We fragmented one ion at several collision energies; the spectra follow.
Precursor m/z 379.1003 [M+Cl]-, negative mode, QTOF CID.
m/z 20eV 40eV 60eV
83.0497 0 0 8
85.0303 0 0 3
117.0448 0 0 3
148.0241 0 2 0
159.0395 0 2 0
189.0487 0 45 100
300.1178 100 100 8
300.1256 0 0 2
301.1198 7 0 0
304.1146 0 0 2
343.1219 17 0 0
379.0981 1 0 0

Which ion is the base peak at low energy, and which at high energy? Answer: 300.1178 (C16H18N3OS-) and 189.0487 (C10H9N2S-), respectively.
Q: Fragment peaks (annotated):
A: 343.1219 C17H19N4O2S-; 300.1178 C16H18N3OS-; 189.0487 C10H9N2S-
Q: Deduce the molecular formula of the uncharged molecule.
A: C17H20N4O2S
Q: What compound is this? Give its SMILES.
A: Cc1csc(-c2cccc(NC(=O)C3CCCN(C(N)=O)C3)c2)n1
